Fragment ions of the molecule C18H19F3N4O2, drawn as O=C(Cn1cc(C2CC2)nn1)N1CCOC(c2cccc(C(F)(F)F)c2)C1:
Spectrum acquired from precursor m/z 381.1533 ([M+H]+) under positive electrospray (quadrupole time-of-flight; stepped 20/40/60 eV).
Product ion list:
strong (>30%): 381.155
medium (5-30%): 133.045 159.043 173.059 214.085 244.095 361.148
weak (<5%): 86.060 153.052 166.048 202.085 230.079 232.096 353.148
